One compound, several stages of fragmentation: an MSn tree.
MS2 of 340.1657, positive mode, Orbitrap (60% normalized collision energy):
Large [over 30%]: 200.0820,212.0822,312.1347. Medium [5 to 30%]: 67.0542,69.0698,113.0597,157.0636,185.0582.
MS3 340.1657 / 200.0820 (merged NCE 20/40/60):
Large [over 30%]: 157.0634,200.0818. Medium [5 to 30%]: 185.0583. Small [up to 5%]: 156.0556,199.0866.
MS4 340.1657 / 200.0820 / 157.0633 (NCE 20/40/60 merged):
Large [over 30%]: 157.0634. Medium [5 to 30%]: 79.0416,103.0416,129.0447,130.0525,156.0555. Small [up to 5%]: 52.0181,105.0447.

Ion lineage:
C19H22N3O3+, minus C8H12O2 gives C11H10N3O+, minus C2H3O gives C9H7N3+
1. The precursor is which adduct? [M+H]+
2. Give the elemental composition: C19H21N3O3
3. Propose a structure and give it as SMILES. CCOC(=O)C1CCN(c2c(C#N)cnc3cc(OC)ccc23)CC1
